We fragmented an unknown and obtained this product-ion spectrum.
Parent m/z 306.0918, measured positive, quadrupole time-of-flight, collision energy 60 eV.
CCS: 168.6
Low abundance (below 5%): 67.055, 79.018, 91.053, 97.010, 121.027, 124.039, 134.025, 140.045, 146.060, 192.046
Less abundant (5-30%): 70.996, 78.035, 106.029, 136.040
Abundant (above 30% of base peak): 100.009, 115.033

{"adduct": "[M+H]+", "formula": "C14H15N3O3S", "smiles": "CCc1nnsc1C(=O)Nc1ccc2c(c1)OCCCO2"}
